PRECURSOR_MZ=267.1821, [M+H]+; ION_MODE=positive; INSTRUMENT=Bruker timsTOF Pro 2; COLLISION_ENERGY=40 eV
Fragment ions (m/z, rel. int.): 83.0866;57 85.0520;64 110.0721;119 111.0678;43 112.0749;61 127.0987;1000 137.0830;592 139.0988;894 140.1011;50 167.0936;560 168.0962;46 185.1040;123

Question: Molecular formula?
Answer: C13H22N4O2
Question: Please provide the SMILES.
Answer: C1CCCCC1OCC(=O)Nc1nnc(C(C)C)[nH]1
